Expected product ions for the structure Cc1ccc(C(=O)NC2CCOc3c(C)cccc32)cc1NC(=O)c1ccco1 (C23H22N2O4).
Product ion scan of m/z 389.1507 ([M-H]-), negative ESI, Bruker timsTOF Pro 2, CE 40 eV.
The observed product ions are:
361.1198 3 C21H17N2O4-
321.1262 18 C19H17N2O3-
293.0938 100 C17H13N2O3-
250.0882 17 C16H12NO2-
185.0353 3
175.0516 11 C9H7N2O2-
134.0619 8 C8H8NO-
132.0459 7 C8H6NO-
107.0507 9 C7H7O-
